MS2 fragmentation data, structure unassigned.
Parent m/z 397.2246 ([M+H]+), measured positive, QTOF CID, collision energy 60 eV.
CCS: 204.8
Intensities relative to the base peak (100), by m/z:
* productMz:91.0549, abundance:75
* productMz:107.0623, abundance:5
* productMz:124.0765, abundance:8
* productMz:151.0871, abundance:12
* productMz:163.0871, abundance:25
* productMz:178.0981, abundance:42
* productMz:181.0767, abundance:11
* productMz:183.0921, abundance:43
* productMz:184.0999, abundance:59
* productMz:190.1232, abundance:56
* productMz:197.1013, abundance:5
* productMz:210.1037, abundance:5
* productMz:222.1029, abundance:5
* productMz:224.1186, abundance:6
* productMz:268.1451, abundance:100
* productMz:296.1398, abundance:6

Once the [M+H]+ adduct is accounted for, M = 397.2246 - 1.0073 = 396.2173 Da.
Mass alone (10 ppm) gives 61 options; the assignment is C22H28N4O3, error +3.0 ppm, RDBE 11.
Explained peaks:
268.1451 C16H18N3O+, loss of C6H11NO2
190.1232 C12H16NO+, loss of C10H13N3O2
184.0999 C12H12N2+, loss of C10H17N2O3
183.0921 C12H11N2+, loss of C10H18N2O3
91.0549 C7H7+, loss of C15H22N4O3; benzyl/tropylium
Cleaved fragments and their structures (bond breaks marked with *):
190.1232 *C(c1ccccc1)N1CCC(O)CC1
91.0549 *C(*)c1ccccc1
These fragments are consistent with 2-(4-hydroxypiperidin-1-yl)-N-[5-(morpholin-4-yl)pyridin-2-yl]-2-phenylacetamide, C22H28N4O3 (O=C(Nc1ccc(N2CCOCC2)cn1)C(c1ccccc1)N1CCC(O)CC1).
